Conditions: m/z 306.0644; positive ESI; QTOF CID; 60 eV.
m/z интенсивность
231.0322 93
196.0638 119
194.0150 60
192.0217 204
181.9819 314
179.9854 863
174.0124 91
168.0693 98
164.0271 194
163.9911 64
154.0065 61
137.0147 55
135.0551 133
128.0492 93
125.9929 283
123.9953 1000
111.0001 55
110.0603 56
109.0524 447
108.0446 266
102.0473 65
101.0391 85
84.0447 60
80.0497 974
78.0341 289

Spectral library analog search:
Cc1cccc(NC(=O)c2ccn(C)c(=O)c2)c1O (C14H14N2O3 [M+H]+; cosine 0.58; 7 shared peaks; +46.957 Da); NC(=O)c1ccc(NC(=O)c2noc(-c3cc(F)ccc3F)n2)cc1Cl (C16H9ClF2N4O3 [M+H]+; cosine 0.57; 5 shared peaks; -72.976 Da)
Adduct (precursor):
[M+H]+
Candidate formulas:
C14H12ClN3O3 (+1.3 ppm), C9H18ClFNO5P (-7.8 ppm), C11H16ClN3O3S (-9.7 ppm); 62 CHNOPSFCl formulas within 10 ppm
Write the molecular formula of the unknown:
C14H12ClN3O3
What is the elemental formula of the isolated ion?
C14H13ClN3O3+
What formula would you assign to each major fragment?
231.0322 C12H8ClN2O+, 179.9854 C8H3ClNO2+, 163.9911 C8H3ClNO+, 135.0551 C7H7N2O+, 123.9953 C6H3ClN+, 108.0446 C6H6NO+, 80.0497 C5H6N+, 78.0341 C5H4N+
Give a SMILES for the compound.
Cn1ccc(C(=O)Nc2cc(Cl)ccc2C(N)=O)cc1=O
